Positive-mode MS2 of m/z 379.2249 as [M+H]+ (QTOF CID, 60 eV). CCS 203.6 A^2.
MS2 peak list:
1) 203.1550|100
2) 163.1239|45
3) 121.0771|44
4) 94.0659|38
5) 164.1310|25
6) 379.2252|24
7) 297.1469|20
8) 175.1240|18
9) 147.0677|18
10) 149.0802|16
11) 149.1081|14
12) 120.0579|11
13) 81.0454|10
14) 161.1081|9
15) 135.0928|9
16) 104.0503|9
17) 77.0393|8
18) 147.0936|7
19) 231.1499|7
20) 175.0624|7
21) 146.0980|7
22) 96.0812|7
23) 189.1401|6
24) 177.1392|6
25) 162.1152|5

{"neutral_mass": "378.2168", "precursor_ion": "C21H27N6O+", "fragments": "297.1469 C15H17N6O+; 203.1550 C13H19N2+; 175.1240 C11H15N2+; 164.1310 C10H16N2+; 163.1239 C10H15N2+; 149.1081 C9H13N2+; 147.0677 C7H7N4+; 121.0771 C7H9N2+", "formula": "C21H26N6O", "rdbe": "12", "groups": "amide, pyridine, imidazole, pyrazole", "smiles": "Cc1n[nH]c2ncc(NC(=O)C3CCn4c(cnc4C4CCCCC4)C3)cc12"}
